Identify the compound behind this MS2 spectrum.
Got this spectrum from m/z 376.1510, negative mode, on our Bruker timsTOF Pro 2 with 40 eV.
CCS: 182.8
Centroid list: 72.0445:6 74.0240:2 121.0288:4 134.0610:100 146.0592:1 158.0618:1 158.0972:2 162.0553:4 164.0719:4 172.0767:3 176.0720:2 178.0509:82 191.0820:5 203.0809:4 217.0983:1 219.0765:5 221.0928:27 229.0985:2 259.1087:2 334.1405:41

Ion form [M-H]-; neutral M computed as 376.1510 + 1.0073 = 377.1583.
Filtering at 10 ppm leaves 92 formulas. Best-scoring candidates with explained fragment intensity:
C18H23N3O6 -1.1 ppm, 100%
C12H24N7O5P +1.7 ppm, 100%
C11H20FN9O5 +3.0 ppm, 100%
C17H26F2NO4P +4.0 ppm, 100%
Tied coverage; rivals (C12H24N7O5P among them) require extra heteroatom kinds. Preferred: C18H23N3O6, -1.1 ppm, RDBE 9.
Subformula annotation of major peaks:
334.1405 C16H20N3O5-, loss of ketene (C2H2O)
221.0928 C11H13N2O3-, loss of C7H9NO3
178.0509 C9H8NO3-, loss of C9H14N2O3
134.0610 C8H8NO-, loss of C10H14N2O5
72.0445 C3H6NO-, loss of C15H16N2O5
For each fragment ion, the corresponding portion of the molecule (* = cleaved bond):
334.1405 *N(CC(=O)O)CC1CN(C(=O)c2cccc(C(=O)NC)c2)CCO1
221.0928 *OCCN(*)C(=O)c1cccc(C(=O)NC)c1
134.0610 *c1cccc(C(=O)NC)c1
Verdict: CNC(=O)c1cccc(C(=O)N2CCOC(CN(CC(=O)O)C(C)=O)C2)c1 (formula C18H23N3O6).
